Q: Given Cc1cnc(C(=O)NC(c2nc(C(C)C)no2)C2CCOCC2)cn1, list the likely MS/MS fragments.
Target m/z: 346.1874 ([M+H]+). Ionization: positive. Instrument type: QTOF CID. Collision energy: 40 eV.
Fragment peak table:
66.034[4]; 67.055[5]; 69.070[9]; 77.039[5]; 79.054[15]; 80.049[3]; 93.045[90]; 96.081[5]; 97.065[100]; 109.076[7]; 120.055[4]; 121.040[67]; 138.067[19]; 150.067[3]; 179.118[3]; 186.103[12]; 198.103[5]; 204.113[23]; 216.114[8]; 234.124[6]
